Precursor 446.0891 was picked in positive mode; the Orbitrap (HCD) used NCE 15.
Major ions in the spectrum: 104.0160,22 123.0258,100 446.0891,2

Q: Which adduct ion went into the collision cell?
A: [M+H]+
Q: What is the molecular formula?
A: C22H20FNO4S2
Q: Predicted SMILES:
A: O=C(c1cccc(Oc2ccc(F)cc2)c1)N1CCC(c2cccs2)S(=O)(=O)CC1
